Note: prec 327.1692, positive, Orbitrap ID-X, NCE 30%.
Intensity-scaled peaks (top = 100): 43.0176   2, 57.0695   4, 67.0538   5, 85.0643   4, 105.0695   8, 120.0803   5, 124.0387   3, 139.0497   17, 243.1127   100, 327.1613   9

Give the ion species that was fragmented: [M+H]+. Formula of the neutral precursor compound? C19H22N2O3. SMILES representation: CC(NC(=O)c1ccc(OC2CCOCC2)nc1)c1ccccc1.
